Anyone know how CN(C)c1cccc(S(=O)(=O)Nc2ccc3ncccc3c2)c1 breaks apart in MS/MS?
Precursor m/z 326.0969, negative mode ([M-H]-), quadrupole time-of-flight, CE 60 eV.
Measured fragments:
116.050   2 / 120.045   5 / 141.046   21 / 142.053   24 / 143.061   100 / 168.012   3 / 217.077   3 / 219.093   2 / 231.080   4 / 244.088   13 / 246.103   32 / 310.065   35
